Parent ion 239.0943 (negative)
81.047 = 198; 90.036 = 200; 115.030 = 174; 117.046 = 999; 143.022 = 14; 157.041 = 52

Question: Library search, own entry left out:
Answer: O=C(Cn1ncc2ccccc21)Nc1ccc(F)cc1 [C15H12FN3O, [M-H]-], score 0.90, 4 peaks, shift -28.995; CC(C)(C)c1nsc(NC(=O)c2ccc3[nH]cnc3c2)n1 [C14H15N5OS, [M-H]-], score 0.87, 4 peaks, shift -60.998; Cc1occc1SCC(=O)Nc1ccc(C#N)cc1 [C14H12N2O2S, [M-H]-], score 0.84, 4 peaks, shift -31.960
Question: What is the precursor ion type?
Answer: [M-H]-
Question: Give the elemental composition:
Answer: C13H12N4O
Question: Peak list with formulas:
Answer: 157.041 C9H5N2O-, 117.046 C7H5N2-, 115.030 C7H3N2-, 90.036 C6H4N-, 81.047 C4H5N2-
Question: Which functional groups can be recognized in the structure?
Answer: amide, nitrile, benzene ring, pyrazole
Question: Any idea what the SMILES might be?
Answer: Cc1cnn(CC(=O)Nc2ccc(C#N)cc2)c1
Question: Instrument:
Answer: Bruker timsTOF Pro 2
Question: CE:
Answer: 60 eV
Question: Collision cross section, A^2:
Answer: 157.4
